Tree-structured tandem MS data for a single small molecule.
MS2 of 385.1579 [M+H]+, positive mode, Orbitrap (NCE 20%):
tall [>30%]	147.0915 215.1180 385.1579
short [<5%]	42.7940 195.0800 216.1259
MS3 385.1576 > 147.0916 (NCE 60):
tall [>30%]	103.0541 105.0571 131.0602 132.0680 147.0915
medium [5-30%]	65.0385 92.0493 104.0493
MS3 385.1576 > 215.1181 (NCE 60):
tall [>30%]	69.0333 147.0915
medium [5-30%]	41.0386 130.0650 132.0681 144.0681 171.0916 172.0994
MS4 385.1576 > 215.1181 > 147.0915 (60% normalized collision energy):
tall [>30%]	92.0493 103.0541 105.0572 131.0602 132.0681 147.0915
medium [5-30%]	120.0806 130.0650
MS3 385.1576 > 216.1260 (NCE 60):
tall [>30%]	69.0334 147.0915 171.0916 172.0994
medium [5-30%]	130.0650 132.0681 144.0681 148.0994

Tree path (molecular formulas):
C21H25N2O3S+ -(C12H14O3S)-> C9H11N2+
C21H25N2O3S+ -(C8H10O2S)-> C13H15N2O+ -(C4H4O)-> C9H11N2+
C21H25N2O3S+ -(C8H9O2S)-> C13H16N2O+
1. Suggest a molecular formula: C21H24N2O3S
2. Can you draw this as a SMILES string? Cc1ccc(S(=O)(=O)Nc2ccc3c(c2)CCCN3C(=O)C2CC2)cc1C
